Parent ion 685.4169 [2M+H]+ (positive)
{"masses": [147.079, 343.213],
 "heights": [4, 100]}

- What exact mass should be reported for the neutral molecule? 342.2056
- Elemental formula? C19H26N4O2
- What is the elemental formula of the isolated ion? C38H53N8O4+
- Peak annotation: 343.213 C19H27N4O2+, 147.079 C10H11O+
- Give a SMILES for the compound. n1[nH]c(=O)n(CC)c1C1CCN(C(=O)c2ccccc2CCC)CC1
- What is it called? 4-ethyl-3-[1-(2-propylbenzoyl)piperidin-4-yl]-4,5-dihydro-1H-1,2,4-triazol-5-one
- MS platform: Bruker timsTOF Pro 2
- Collision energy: 20 eV
- Collision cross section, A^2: 279.7
